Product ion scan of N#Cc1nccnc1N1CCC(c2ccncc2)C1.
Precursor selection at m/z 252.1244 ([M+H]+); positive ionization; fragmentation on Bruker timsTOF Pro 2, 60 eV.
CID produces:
118.066 100 [C8H8N+]; 93.058 63 [C6H7N+]; 120.081 50 [C8H10N+]; 91.055 27 [C7H7+]; 104.050 23 [C7H6N+]; 77.039 21 [C6H5+]; 79.042 18 [C5H5N+]; 117.058 17 [C8H7N+]; 92.050 16 [C6H6N+]; 106.066 15 [C7H8N+]; 80.050 15 [C5H6N+]; 103.055 7 [C8H7+]; 78.035 5 [C5H4N+]; 132.082 4 [C9H10N+]; 79.030 3 [C4H3N2+]; 89.039 2 [C7H5+]
